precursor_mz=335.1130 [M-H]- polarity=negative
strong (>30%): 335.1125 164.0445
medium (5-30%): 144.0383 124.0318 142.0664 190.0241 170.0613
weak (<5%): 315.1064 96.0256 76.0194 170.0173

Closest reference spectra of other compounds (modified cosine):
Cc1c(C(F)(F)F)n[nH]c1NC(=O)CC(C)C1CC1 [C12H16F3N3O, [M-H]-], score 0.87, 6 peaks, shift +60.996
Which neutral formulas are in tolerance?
C10H23ClF2N4O2S (+1.3 ppm), C16H15F3N4O (+1.4 ppm), C18H21FO3S (+2.2 ppm), C10H20ClF3N4O3 (+8.0 ppm), C15H23Cl2FN2O (+9.3 ppm); 70 CHNOPSFCl formulas within 10 ppm
Which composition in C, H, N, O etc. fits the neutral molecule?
C16H15F3N4O
Formula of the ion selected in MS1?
C16H14F3N4O-
Best-matching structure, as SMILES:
Cc1c(C(F)(F)F)n[nH]c1NC(=O)Cc1c[nH]c2cccc(C)c12
Which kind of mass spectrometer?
Bruker timsTOF Pro 2
CE:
stepped 20/40/60 eV
Collision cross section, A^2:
178.1
